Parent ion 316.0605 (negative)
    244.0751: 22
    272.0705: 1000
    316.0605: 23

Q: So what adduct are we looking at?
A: [M-H]-
Q: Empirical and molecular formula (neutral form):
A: C19H11NO4
Q: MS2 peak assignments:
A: 272.0705 C18H10NO2-
Q: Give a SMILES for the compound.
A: O=C(O)c1cc2ccccc2cc1N1C(=O)c2ccccc2C1=O
Q: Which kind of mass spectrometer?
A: Orbitrap ID-X
Q: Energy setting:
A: 20% (normalized)
